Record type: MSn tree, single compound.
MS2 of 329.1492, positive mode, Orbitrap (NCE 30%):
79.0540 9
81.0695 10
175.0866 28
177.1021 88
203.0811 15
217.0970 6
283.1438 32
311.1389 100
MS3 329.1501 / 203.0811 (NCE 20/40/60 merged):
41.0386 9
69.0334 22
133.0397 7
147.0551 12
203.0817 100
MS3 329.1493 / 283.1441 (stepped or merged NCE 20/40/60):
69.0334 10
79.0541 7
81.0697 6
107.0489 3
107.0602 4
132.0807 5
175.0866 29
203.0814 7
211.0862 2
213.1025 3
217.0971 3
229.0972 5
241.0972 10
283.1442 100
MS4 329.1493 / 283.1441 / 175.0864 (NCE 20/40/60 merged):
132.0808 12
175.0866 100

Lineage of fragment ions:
C18H21N2O4+, minus C7H10O2 gives C11H11N2O2+
C18H21N2O4+, minus CH2O2 gives C17H19N2O2+, minus C7H8O gives C10H11N2O+
Adduct	[M+H]+
Formula	C18H20N2O4
Smiles	N1(c2ccc(NC(=O)C3CC=CCC3C(=O)O)cc2)CCCC1=O
